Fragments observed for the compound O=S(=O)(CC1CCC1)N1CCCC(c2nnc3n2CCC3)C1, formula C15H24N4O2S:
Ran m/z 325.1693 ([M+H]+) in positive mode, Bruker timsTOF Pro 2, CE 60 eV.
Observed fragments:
<108.0560, 6> <C5H6N3+>; <110.0718, 25> <C5H8N3+>; <122.0719, 9> <C6H8N3+>; <123.0812, 19>;
<124.0873, 12> <C6H10N3+>; <136.0874, 100> <C7H10N3+>; <150.1030, 7> <C8H12N3+>; <160.0876, 11> <C9H10N3+>;
<162.1032, 11> <C9H12N3+>; <163.1016, 5>; <164.1190, 54> <C9H14N3+>; <191.1296, 6> <C10H15N4+>
